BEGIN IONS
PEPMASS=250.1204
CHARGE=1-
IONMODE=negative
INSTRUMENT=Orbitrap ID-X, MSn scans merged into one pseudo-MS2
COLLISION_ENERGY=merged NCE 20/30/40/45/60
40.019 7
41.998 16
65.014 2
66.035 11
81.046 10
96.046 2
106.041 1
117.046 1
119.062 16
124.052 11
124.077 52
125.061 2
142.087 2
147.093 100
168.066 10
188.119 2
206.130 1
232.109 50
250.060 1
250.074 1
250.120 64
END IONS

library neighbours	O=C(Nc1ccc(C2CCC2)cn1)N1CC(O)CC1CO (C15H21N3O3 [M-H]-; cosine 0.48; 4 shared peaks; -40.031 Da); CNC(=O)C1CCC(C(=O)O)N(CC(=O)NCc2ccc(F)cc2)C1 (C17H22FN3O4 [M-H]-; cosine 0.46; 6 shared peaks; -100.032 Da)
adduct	[M-H]-
candidate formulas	C9H18FN3O4 (-1.8 ppm), C12H17N3O3 (+2.7 ppm), C10H19F2N3S (+3.6 ppm), C10H22NO4P (-3.9 ppm); 5 CHNOPSFCl formulas within 5 ppm
formula	C12H17N3O3
precursor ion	C12H16N3O3-
fragments	232.109 C12H14N3O2-; 168.066 C8H10NO3-; 124.077 C7H10NO-; 124.052 C5H6N3O-; 81.046 C4H5N2-; 66.035 C4H4N-; 41.998 CNO-; 40.019 C2H2N-
smiles	Cc1cc(C(=O)NC2CCC(C(=O)O)CC2)n[nH]1
